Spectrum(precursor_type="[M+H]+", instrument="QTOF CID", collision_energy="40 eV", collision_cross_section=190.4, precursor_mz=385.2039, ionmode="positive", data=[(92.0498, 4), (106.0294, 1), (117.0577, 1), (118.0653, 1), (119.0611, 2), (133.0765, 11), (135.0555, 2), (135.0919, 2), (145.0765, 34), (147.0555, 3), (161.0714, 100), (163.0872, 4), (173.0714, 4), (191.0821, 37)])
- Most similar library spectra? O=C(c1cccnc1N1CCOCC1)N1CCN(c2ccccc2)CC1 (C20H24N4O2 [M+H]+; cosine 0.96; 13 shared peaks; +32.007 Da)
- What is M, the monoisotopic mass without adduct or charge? 384.1962
- Possible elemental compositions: C21H25FN4O2 (+1.2 ppm), C13H32N6O3S2 (-2.9 ppm), C10H29N10O2PS (+8.6 ppm), C11H29FN10S2 (-9.3 ppm); 69 CHNOPSFCl formulas within 10 ppm
- Identify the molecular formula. C21H25FN4O2
- Molecular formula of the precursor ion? C21H26FN4O2+
- Which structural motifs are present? amide; aniline nitrogen; benzene ring; pyridine; piperazine; morpholine; aryl fluoride
- Give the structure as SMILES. CC1CN(c2ccccc2F)CCN1C(=O)c1cccnc1N1CCOCC1
